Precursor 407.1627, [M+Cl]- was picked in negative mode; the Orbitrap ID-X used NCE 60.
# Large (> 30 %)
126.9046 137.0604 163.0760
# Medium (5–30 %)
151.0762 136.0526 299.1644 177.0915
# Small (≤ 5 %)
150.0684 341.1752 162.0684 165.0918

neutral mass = 372.1937
precursor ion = C22H28ClO5-
formula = C22H28O5
rdbe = 9
name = meprednisone
smiles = CC12C=CC(=O)C=C1CCC1C2C(=O)CC2(C)C1CC(C)C2(O)C(=O)CO
